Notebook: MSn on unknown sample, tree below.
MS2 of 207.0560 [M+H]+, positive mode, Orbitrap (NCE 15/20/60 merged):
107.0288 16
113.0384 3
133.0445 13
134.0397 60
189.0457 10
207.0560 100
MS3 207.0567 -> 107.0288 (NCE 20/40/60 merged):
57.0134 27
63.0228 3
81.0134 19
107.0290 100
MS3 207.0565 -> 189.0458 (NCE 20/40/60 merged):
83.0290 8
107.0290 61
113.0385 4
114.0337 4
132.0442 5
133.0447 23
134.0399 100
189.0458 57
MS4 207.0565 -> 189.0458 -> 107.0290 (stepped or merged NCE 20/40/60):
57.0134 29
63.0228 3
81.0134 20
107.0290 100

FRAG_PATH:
C10H8FN2O2+ -(H2O)-> C10H6FN2O+
formula: C10H7FN2O2
smiles: O=C(O)c1cc(-c2ccccc2F)n[nH]1
